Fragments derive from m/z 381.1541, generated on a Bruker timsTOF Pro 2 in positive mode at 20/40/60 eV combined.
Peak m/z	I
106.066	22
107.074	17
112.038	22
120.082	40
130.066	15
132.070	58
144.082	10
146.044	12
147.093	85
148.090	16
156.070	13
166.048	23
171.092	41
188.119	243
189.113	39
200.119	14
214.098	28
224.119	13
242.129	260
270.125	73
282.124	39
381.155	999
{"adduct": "[M+H]+", "candidate_formulas": "C15H29ClN4OS2 (-0.8 ppm), C13H25N4O7P (+1.9 ppm), C18H19F3N4O2 (+2.1 ppm); 113 CHNOPSFCl formulas within 10 ppm", "formula": "C18H19F3N4O2", "fragments": "282.124 C16H16N3O2+, 270.125 C15H16N3O2+", "smiles": "Cc1ccc(-n2nc(C)cc2NC(=O)C2CC(=O)N(CC(F)(F)F)C2)cc1"}
